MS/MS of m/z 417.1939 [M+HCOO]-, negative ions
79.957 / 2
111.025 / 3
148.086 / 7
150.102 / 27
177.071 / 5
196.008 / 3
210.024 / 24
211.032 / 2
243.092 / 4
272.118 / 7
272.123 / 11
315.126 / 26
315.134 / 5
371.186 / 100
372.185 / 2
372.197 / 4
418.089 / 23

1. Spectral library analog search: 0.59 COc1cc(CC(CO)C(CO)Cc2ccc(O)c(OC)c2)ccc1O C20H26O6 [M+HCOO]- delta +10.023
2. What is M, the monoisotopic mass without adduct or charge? 372.1962
3. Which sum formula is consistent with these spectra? C20H25FN4O2
4. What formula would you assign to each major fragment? 371.186 C20H24FN4O2-; 315.126 C16H16FN4O2-; 150.102 C8H12N3-
5. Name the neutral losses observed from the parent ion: CH2O2 (formic acid from the adduct) to 371.186
6. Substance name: N-(7-fluoro-2,2-dimethyl-3,4-dihydro-2H-1-benzopyran-4-yl)-4-(1H-pyrazol-4-yl)piperidine-1-carboxamide
7. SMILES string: CC1(C)CC(NC(=O)N2CCC(c3cn[nH]c3)CC2)c2ccc(F)cc2O1
8. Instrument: Bruker timsTOF Pro 2
9. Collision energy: stepped 20/40/60 eV
10. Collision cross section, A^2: 280.2
